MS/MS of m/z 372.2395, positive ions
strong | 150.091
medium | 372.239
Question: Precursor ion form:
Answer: [M+H]+
Question: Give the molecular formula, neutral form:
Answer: C20H29N5O2
Question: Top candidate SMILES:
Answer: CC(=O)NCC1CN(C(=O)c2ccn(C(C)C)c2C)CC1c1cncn1C
Question: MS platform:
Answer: Orbitrap ID-X
Question: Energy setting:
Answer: NCE 20
